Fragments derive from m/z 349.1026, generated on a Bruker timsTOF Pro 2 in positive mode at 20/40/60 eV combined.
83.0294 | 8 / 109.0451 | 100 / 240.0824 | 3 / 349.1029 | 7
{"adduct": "[M+H]+", "candidate_formulas": "C17H17FN2O3S (+2.7 ppm), C13H21F4O2PS (+5.0 ppm), C11H20Cl2F2N4O2 (+6.3 ppm), C10H14F2N8O2S (+7.1 ppm); 108 CHNOPSFCl formulas within 10 ppm", "formula": "C17H17FN2O3S", "fragments": "109.0451 C7H6F+", "smiles": "o1nc(CS(=O)(=O)N(CC)Cc2cccc(F)c2)c2ccccc12", "name": "1-(1,2-benzoxazol-3-yl)-N-ethyl-N-[(3-fluorophenyl)methyl]methanesulfonamide"}
